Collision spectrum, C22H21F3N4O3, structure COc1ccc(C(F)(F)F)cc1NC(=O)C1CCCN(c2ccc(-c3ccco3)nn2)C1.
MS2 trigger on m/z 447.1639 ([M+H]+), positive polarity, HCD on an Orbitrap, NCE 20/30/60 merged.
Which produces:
m/z;intensidad (%);asignación
53.039;4;C4H5+
67.054;12;C5H7+
94.065;10;C6H8N+
163.050;24;
174.066;2;C9H8N3O+
200.082;4;C11H10N3O+
228.113;10;C13H14N3O+
238.098;3;C14H12N3O+
256.108;100;C14H14N3O2+
447.163;26;C22H22F3N4O3+
